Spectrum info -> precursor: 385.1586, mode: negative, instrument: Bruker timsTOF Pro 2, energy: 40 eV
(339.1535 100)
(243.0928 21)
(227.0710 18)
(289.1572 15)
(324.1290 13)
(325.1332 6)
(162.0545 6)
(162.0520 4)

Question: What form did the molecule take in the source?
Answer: [M+HCOO]-
Question: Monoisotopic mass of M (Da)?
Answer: 340.1598
Question: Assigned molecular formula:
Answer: C17H22F2N2O3
Question: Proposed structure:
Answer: CC(NC(=O)CN1CCCCCC1=O)c1cccc(OC(F)F)c1
